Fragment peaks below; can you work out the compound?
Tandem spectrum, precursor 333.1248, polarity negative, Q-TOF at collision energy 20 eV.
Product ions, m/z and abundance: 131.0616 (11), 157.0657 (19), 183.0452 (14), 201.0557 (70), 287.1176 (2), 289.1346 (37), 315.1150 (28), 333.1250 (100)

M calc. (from [M-H]-): 333.1248 + 1.0073 = 334.1321 Da
Formula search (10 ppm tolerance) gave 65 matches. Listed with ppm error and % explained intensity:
C20H18N2O3 +1.0 ppm, 100%
C10H16F2N8O3 +2.2 ppm, 100%
C17H19FN2O4 -2.4 ppm, 100%
Rather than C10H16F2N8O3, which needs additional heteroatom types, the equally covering C20H18N2O3 is selected (+1.0 ppm, RDBE 13).
Product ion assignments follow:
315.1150 C20H15N2O2-, loss of water (H2O)
289.1346 C19H17N2O-, loss of carbon dioxide (CO2)
201.0557 C12H9O3-, loss of C8H8N2
183.0452 C12H7O2-, loss of C8H10N2O
157.0657 C11H9O-, loss of C9H8N2O2
131.0616 C8H7N2-, loss of C12H10O3
Annotated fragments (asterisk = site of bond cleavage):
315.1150 *C(=O)C1(CC(=O)Nc2ccc(CC#N)cc2)Cc2ccccc2C1
289.1346 *C1(CC(=O)Nc2ccc(CC#N)cc2)Cc2ccccc2C1
201.0557 *C(=O)CC1(C(=O)O)Cc2ccccc2C1
183.0452 *C(=O)CC1(C(*)=O)Cc2ccccc2C1
The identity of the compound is c12ccccc1CC(CC(=O)Nc1ccc(CC#N)cc1)(C(=O)O)C2, formula C20H18N2O3.
